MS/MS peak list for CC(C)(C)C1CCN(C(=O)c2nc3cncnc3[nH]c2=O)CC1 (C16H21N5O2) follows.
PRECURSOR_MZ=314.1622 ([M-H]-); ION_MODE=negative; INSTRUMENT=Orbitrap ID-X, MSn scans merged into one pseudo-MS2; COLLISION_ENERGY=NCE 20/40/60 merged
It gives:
41.0144 6
41.9984 10
64.0066 3
65.0144 21
66.0097 2
67.0301 3
68.0254 2
90.0098 4
92.0255 17
119.0363 75
120.0204 9
132.0442 82
133.0520 2
147.0312 100
160.0389 30
161.0468 4
187.0624 4
188.0576 20
286.1670 2
314.1621 70
